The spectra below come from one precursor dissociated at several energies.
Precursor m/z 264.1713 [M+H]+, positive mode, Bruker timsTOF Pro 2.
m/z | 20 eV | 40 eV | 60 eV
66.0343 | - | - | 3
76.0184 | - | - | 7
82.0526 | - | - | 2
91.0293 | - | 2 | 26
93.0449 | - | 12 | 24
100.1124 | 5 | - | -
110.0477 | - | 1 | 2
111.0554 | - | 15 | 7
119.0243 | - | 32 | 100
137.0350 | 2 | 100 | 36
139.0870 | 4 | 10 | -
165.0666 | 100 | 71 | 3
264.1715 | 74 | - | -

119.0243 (C6H3N2O+) becomes the base peak at high energy, while 165.0666 (C8H9N2O2+) holds that role at low energy.
Question: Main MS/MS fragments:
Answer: 165.0666 C8H9N2O2+, 137.0350 C6H5N2O2+, 119.0243 C6H3N2O+, 111.0554 C5H7N2O+, 93.0449 C5H5N2+, 91.0293 C5H3N2+
Question: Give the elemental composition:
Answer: C14H21N3O2
Question: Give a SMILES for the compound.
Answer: CCn1cc(NC(=O)NC2CCCCC2)ccc1=O
